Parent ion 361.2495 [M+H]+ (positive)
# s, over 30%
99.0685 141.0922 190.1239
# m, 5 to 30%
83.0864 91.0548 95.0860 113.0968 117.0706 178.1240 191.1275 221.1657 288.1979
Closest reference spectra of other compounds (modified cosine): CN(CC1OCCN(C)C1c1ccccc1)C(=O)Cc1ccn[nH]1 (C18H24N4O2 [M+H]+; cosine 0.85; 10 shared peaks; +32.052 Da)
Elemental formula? C21H32N2O3
Which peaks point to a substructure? 91.0548 = benzyl/tropylium
Proposed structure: c1ccccc1C1C(CN(C)C(=O)C2CCOC(CC)C2)OCCN1C
Proposed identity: 2-ethyl-N-methyl-N-{[(2S,3S)-4-methyl-3-phenylmorpholin-2-yl]methyl}oxane-4-carboxamide
Instrument: Bruker timsTOF Pro 2
CE: 40 eV
Collision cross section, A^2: 195.0
